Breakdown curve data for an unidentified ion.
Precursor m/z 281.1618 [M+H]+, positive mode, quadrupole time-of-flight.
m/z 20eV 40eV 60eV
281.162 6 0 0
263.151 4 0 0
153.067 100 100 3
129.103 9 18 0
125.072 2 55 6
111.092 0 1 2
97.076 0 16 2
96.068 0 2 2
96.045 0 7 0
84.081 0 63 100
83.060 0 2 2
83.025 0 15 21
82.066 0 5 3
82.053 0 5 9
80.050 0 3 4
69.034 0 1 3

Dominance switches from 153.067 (C7H9N2O2+) to 84.081 (C5H10N+) across the collision energy range.
- Which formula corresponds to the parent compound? C13H20N4O3
- Write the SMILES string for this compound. C1CCNC(=O)C(NC(=O)CCCc2nc(C)no2)C1
